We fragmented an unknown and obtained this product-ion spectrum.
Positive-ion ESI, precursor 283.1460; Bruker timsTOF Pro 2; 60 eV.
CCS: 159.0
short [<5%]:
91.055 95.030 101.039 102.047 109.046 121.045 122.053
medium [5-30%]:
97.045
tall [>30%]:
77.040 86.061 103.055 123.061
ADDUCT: [M+H]+
FRAGMENTS: 123.061 C8H8F+, 102.047 C8H6+, 101.039 C8H5+, 97.045 C6H6F+, 86.061 C4H8NO+
FORMULA: C14H19FN2O3
RDBE: 6
GROUPS: amide, methoxy, secondary amine, benzene ring, morpholine, aryl fluoride
SMILES: C1OCCNC1C(=O)NCc1ccc(F)c(COC)c1
